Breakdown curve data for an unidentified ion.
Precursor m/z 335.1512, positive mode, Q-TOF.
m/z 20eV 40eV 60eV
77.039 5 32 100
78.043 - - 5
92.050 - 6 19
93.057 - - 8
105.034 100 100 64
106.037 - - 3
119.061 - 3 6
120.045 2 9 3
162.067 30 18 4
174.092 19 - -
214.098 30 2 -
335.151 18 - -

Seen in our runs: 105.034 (C7H5O+) tops the low-energy scan, 77.039 (C6H5+) tops the high-energy scan.
- Ion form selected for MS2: [M+H]+
- Identify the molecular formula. C19H18N4O2
- Compound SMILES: Cc1ccc(-c2nc(C3(NC(=O)c4ccccc4)CCC3)no2)cn1
